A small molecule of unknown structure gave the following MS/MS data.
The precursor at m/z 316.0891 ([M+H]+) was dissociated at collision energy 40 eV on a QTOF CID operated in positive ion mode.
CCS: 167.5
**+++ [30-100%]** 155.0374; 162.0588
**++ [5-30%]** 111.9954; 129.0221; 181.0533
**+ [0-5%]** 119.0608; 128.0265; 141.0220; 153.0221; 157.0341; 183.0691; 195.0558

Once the [M+H]+ adduct is accounted for, M = 316.0891 - 1.0073 = 315.0818 Da.
formula_candidates=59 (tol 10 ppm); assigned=C13H18ClN3O2S; error=+3.2 ppm; rdbe=6
Top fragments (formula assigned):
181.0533 C9H10ClN2+, loss of C4H9NO2S
162.0588 C6H12NO2S+, loss of C7H7ClN2
155.0374 C7H8ClN2+, loss of C6H11NO2S
153.0221 C7H6ClN2+, loss of C6H13NO2S
129.0221 C5H6ClN2+, loss of C8H13NO2S
119.0608 C7H7N2+, loss of C6H12ClNO2S
111.9954 C5H3ClN+, loss of C8H16N2O2S
Matched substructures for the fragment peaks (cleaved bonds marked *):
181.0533 *CCN(CC*)c1ccc(Cl)cn1
129.0221 *N(*)c1ccc(Cl)cn1
111.9954 *c1ccc(Cl)cn1
Best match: 3-[4-(5-chloropyridin-2-yl)piperazin-1-yl]-1lambda6-thiolane-1,1-dione (C13H18ClN3O2S), SMILES O=S1(=O)CCC(N2CCN(c3ccc(Cl)cn3)CC2)C1
